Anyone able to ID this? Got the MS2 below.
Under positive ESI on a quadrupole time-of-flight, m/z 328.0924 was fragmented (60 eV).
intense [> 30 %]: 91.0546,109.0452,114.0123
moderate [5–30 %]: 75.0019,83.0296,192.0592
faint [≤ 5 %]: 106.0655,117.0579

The [M+H]+ assignment implies a neutral mass of 328.0924 - 1.0073 = 327.0851 Da.
Taking C17H14FN3OS from the 70 candidates at 10 ppm (+2.9 ppm error, RDBE 12).
The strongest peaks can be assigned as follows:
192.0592 C9H10N3S+, loss of C8H5FO
114.0123 C3H4N3S+, loss of C14H11FO
109.0452 C7H6F+, loss of C10H9N3OS; fluorobenzyl
91.0546 C7H7+, loss of C10H8FN3OS; benzyl/tropylium
Result: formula C17H14FN3OS, SMILES O=C(Cc1cccc(F)c1)Nc1nnc(Cc2ccccc2)s1
